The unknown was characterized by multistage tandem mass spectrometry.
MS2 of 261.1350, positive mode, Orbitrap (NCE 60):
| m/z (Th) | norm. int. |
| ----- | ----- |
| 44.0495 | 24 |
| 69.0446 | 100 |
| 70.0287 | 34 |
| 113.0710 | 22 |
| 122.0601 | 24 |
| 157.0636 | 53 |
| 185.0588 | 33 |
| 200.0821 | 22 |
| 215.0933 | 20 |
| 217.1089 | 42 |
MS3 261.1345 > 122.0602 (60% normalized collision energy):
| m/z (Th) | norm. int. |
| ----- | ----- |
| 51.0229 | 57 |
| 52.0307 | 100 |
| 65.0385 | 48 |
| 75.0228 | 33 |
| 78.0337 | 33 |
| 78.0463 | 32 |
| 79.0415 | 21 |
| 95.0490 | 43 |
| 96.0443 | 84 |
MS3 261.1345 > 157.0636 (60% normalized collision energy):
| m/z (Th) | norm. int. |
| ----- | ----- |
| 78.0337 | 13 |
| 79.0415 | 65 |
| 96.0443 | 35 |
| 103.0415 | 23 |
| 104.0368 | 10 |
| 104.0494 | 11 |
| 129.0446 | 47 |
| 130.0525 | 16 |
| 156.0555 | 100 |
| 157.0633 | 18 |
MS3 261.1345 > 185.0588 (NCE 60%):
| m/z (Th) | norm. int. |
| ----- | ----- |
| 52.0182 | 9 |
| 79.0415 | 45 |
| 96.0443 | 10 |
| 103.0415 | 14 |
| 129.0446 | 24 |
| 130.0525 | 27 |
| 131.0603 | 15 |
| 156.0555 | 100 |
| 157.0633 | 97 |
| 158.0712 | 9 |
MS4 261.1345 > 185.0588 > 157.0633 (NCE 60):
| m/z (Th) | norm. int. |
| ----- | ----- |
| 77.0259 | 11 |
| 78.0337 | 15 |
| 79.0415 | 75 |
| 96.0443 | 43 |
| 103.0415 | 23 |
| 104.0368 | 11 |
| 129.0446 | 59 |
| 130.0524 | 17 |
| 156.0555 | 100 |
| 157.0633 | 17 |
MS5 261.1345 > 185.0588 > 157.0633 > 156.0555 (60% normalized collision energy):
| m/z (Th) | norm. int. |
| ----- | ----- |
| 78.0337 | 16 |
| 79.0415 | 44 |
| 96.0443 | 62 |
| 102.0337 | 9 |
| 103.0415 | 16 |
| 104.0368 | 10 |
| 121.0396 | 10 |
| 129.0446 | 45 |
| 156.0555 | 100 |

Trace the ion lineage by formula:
C13H17N4O2+ -(C6H9N3O)-> C7H8NO+
C13H17N4O2+ -(C4H10NO2)-> C9H7N3+
Question: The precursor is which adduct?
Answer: [M+H]+
Question: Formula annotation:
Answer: C13H16N4O2
Question: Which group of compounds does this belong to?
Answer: Benzenoids > Benzene and substituted derivatives > Aniline and substituted anilines
Question: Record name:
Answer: Cardiogenol C
Question: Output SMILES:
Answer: COc1ccc(Nc2nccc(NCCO)n2)cc1
